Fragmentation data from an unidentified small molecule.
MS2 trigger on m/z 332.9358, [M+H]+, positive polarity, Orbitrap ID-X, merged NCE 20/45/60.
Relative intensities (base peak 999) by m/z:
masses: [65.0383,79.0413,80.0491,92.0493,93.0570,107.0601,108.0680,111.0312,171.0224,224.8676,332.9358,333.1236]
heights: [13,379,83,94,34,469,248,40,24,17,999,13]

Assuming [M+H]+, subtracting the adduct gives 332.9358 - 1.0073 = 331.9285 Da for the neutral.
The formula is C10H9BrN2O2S2 (-1.1 ppm, RDBE 7).
Peak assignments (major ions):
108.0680 C6H8N2+, loss of C4H2BrO2S2
107.0601 C6H7N2+, loss of C4H3BrO2S2
92.0493 C6H6N+, loss of C4H4BrNO2S2
80.0491 C5H6N+, loss of C5H4BrNO2S2
79.0413 C5H5N+, loss of C5H5BrNO2S2
Pieces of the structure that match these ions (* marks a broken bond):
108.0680 *NCc1cccnc1
107.0601 *NCc1cccnc1
92.0493 *Cc1cccnc1
80.0491 *c1cccnc1
Answer: C10H9BrN2O2S2, c1(CNS(=O)(=O)c2ccc(Br)s2)cccnc1
